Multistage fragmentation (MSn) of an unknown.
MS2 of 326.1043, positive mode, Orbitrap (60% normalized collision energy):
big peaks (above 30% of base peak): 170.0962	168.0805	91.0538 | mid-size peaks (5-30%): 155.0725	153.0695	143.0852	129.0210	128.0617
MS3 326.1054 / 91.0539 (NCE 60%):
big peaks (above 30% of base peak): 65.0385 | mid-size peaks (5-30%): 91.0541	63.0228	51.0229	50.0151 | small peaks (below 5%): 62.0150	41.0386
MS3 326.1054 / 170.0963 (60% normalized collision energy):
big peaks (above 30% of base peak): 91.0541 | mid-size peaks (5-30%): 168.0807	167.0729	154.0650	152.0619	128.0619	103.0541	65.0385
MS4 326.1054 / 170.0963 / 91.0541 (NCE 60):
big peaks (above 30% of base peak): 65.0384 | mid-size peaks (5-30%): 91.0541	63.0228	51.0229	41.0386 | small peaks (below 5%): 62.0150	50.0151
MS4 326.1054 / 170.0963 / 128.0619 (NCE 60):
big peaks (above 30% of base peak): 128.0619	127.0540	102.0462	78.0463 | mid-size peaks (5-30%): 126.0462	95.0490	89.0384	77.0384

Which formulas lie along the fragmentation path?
C18H17ClN3O+, minus C11H10ClN3O gives C7H7+
C18H17ClN3O+, minus C6H5ClN2O gives C12H12N+, minus C5H5N gives C7H7+
C18H17ClN3O+, minus C6H5ClN2O gives C12H12N+, minus C2H4N gives C10H8+
Ion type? [M+H]+. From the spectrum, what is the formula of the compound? C18H16ClN3O. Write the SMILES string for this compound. O=C(Nc1ccc(Cl)cn1)C(Cc1ccccc1)n1cccc1.
